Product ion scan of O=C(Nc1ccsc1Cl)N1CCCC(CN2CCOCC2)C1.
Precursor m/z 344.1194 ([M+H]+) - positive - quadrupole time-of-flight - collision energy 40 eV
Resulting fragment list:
100.076, 100; 211.144, 45; 98.097, 18; 124.076, 12; 257.051, 5; 185.165, 4; 96.081, 4; 126.092, 2
